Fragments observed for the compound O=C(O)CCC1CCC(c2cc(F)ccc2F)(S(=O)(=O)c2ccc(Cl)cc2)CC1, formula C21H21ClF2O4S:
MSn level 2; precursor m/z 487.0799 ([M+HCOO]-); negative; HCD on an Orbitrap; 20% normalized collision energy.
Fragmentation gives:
441.0728 <100> [C21H20ClF2O4S-] 405.0963 <6> [C21H19F2O4S-] 174.9625 <18> [C6H4ClO2S-] 49.0073 <2>
